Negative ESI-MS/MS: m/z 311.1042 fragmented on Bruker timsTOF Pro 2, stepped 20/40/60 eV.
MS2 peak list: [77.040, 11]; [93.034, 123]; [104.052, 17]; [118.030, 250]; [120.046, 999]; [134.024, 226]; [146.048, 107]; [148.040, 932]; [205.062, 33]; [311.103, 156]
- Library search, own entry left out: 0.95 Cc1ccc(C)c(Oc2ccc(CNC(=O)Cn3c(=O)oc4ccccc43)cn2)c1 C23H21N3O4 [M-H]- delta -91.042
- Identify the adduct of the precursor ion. [M-H]-
- Neutral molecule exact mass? 312.1110
- Candidate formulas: C8H18FN6O4P (+1.1 ppm), C17H16N2O4 (+1.5 ppm), C13H23F2O2PS (-3.1 ppm), C14H23ClF2OS (-3.7 ppm), C16H21ClO4 (-4.4 ppm); 52 CHNOPSFCl formulas within 10 ppm
- Identify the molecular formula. C17H16N2O4
- Top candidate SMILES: c1ccc2c(c1)oc(=O)n2CC(=O)NCc1ccccc1OC
